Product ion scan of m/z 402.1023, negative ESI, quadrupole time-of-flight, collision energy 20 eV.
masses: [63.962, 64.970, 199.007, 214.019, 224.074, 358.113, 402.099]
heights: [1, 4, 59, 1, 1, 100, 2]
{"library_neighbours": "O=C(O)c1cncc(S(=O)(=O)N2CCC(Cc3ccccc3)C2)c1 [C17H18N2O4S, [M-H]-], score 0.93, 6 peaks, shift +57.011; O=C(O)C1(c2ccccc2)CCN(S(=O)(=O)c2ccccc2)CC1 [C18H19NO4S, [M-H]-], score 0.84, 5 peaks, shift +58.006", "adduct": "[M-H]-", "neutral_mass": "403.1090", "candidate_formulas": "C20H21NO6S (+1.5 ppm), C21H17N5O2S (-1.8 ppm), C15H21F4NO5S (+4.8 ppm), C18H15F6N3O (-5.8 ppm); 162 CHNOPSFCl formulas within 10 ppm", "formula": "C20H21NO6S", "neutral_losses": "CO2 (carbon dioxide) to 358.113", "smiles": "O=C(O)C1(c2ccccc2)CCN(S(=O)(=O)c2ccc3c(c2)OCCO3)CC1"}
